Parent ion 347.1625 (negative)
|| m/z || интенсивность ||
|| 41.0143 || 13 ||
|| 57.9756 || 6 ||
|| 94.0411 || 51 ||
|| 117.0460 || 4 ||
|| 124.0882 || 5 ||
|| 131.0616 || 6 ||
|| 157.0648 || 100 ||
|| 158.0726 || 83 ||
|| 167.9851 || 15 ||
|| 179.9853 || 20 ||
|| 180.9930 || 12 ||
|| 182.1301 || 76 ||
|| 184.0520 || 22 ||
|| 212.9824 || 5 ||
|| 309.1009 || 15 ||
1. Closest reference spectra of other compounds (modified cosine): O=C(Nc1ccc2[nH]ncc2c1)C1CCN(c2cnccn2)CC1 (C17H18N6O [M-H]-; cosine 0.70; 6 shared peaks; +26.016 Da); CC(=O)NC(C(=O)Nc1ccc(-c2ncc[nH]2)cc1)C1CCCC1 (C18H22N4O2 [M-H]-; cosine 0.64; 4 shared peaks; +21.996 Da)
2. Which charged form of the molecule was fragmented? [M-H]-
3. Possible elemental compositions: C19H20N6O (-0.2 ppm), C16H29O6P (-1.1 ppm), C18H33ClS2 (-4.1 ppm); 27 CHNOPSFCl formulas within 5 ppm
4. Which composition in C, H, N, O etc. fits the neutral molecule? C19H20N6O
5. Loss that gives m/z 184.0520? C9H13N3
6. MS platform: Orbitrap ID-X
7. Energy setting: NCE 60%
